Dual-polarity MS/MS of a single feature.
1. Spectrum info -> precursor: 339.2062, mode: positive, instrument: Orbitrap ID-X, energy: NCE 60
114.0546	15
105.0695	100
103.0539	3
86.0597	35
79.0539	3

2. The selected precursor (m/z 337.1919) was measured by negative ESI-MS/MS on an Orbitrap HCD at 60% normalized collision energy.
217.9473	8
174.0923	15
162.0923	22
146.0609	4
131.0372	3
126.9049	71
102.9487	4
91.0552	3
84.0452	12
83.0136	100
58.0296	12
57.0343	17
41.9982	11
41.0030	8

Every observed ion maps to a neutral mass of 338.1989 from 339.2062 as [M+H]+; 338.1992 from 337.1919 as [M-H]-.
Q: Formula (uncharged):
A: C21H26N2O2
Q: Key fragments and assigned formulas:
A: from the [M-H]- precursor, 174.0923 C11H12NO-, 162.0923 C10H12NO-, 84.0452 C4H6NO-, 58.0296 C2H4NO-, 57.0343 C3H5O-
Q: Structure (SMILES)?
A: CC(NC(=O)CCCC(=O)NC(C)c1ccccc1)c1ccccc1
